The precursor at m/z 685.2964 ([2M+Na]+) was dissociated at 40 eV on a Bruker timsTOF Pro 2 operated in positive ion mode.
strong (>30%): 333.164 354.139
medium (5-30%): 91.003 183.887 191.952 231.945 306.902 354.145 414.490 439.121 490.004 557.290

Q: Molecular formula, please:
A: C17H21N3O4
Q: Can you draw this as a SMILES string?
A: CCOc1ccccc1OCc1nnc2n1CCC(C(=O)OC)C2
